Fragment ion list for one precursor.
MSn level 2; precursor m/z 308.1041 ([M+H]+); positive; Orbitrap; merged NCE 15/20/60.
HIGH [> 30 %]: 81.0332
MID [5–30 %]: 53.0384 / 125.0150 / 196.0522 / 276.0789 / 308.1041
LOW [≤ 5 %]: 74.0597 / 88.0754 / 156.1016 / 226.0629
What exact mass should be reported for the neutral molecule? 307.0975. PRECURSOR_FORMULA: C16H19ClNO3+. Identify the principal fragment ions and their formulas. 276.0789 C15H15ClNO2+, 196.0522 C10H11ClNO+, 125.0150 C7H6Cl+, 81.0332 C5H5O+, 53.0384 C4H5+. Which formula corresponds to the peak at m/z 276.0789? C15H15ClNO2+. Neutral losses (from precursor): CH4O (methanol) to 276.0789. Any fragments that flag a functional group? 125.0150 = chlorobenzyl. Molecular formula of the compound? C16H18ClNO3. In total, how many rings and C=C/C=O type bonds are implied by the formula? 8. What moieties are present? amide; methoxy; benzene ring; furan; aryl chloride. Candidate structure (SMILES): O(C)CCN(Cc1ccoc1)C(=O)Cc1ccccc1Cl.
